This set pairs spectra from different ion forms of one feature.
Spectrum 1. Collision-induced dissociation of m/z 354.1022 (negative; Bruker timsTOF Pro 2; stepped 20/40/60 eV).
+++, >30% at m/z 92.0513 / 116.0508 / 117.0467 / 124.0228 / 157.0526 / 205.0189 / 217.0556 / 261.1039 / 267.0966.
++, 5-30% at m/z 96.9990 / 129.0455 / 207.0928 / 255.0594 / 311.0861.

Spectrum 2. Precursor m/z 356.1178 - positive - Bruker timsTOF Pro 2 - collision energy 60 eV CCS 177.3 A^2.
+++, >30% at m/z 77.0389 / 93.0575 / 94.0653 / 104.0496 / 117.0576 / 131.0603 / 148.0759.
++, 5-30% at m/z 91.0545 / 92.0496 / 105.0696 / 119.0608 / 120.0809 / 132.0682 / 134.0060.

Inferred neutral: 355.1095 from 354.1022 as [M-H]-, 355.1105 from 356.1178 as [M+H]+
{"formula": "C17H17N5O2S", "fragments": "from the [M-H]- precursor, 217.0556 C10H9N4S-, 205.0189 C8H5N4OS-, 157.0526 C8H5N4-, 116.0508 C8H6N-, 92.0513 C6H6N-", "smiles": "CC(C(=O)Nc1ccccc1)S(=O)Cc1nnnn1-c1ccccc1"}
